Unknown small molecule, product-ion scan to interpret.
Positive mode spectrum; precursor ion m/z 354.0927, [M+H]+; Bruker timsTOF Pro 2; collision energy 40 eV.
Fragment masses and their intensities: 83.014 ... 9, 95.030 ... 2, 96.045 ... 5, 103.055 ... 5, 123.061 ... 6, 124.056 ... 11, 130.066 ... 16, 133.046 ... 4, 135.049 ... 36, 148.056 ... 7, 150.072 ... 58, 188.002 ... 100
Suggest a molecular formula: C15H16FN3O4S
Structure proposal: CNS(=O)(=O)c1cc(C(=O)N2CC(Nc3ccc(F)cc3)C2)co1
